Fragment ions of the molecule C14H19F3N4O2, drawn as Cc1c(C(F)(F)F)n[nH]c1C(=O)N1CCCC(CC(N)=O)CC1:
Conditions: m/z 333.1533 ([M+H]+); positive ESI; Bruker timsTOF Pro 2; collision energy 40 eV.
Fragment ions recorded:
- tall [30-100%]: 140.108,177.028
- medium [5-30%]: 96.082,157.022
- short [0-5%]: 123.081,129.016,272.103
CCS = 170.5
